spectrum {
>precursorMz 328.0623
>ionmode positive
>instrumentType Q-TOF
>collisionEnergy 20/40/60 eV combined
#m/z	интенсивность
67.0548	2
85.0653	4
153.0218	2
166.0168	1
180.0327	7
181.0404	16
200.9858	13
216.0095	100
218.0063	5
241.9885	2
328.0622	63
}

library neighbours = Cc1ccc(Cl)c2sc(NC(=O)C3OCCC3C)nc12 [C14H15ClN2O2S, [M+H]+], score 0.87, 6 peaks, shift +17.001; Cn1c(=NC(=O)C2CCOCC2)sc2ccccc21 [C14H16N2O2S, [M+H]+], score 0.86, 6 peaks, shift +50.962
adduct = [M+H]+
formula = C14H15Cl2N3O2
fragments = 216.0095 C8H8Cl2N3+, 200.9858 C10H2ClN2O+, 180.0327 C8H7ClN3+
groups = amide; benzene ring; imidazole; aryl chloride
smiles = Cn1c(NC(=O)C2CCOCC2)nc2cc(Cl)c(Cl)cc21
